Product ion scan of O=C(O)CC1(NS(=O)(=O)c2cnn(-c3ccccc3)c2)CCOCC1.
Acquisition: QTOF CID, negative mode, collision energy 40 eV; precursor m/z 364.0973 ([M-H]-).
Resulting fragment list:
Product m/z	int
143.0607	100
222.0333	44
77.9655	33
147.0561	6
141.0468	3
274.0554	3
119.0478	2
195.0212	2
274.0609	2
